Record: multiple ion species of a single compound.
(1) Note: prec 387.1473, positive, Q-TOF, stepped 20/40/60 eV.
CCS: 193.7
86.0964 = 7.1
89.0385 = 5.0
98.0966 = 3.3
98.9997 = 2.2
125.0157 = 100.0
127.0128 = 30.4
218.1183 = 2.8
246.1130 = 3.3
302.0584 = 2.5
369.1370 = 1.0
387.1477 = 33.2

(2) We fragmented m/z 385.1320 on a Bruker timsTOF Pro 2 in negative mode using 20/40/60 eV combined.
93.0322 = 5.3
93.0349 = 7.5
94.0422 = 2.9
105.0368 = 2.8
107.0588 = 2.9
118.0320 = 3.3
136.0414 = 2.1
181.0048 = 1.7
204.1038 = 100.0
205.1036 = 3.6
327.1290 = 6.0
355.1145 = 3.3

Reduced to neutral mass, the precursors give 386.1400 from 387.1473 as [M+H]+; 386.1393 from 385.1320 as [M-H]-.
Top-ranked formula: C21H23ClN2O3
Can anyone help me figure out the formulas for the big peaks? from the [M+H]+ precursor, 246.1130 C14H16NO3+, 125.0157 C7H6Cl+, 89.0385 C7H5+, 86.0964 C5H12N+
Report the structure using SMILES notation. O=C(COc1ccccc1C(=O)N1CCCCC1)NCc1cccc(Cl)c1
Which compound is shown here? N-[(3-chlorophenyl)methyl]-2-[2-(piperidine-1-carbonyl)phenoxy]acetamide
